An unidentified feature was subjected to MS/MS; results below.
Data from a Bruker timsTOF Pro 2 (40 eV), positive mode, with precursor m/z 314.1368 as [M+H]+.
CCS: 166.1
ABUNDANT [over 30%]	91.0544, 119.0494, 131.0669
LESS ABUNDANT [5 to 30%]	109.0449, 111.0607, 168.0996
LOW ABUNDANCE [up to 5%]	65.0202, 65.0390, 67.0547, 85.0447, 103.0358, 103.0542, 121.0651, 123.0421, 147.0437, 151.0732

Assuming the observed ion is [M+H]+, M is 314.1368 - 1.0073 = 313.1295 Da.
Of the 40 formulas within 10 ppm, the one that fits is C16H18F3NO2 (+1.8 ppm, RDBE 7).
Fragment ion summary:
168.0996 C7H13F3N+, loss of C9H6O2
151.0732 C7H10F3+, loss of C9H9NO2
131.0669 C7H9F2+, loss of C9H10FNO2
121.0651 C8H9O+, loss of C8H10F3NO
119.0494 C8H7O+, loss of C8H12F3NO
111.0607 C7H8F+, loss of C9H11F2NO2
109.0449 C7H6F+, loss of C9H13F2NO2
91.0544 C7H7+, loss of C9H12F3NO2; benzyl/tropylium
It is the C16H18F3NO2 compound drawn as O=C(NC1CCCCC1C(F)(F)F)C1Cc2ccccc2O1.
